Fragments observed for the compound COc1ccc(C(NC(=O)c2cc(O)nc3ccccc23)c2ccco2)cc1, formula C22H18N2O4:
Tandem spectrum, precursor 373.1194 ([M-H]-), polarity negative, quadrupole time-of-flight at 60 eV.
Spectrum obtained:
{116.051, 100}, {118.030, 9}, {132.021, 3}, {144.046, 62}, {157.053, 4}, {184.040, 2}, {186.056, 2}, {286.087, 6}
Collision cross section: 196.1
